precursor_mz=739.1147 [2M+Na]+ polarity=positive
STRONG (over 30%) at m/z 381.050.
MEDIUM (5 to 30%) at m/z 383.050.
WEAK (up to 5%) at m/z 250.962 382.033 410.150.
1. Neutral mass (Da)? 358.0623
2. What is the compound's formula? C17H14N2O5S
3. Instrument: Bruker timsTOF Pro 2
4. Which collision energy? stepped 20/40/60 eV
5. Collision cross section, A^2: 248.9
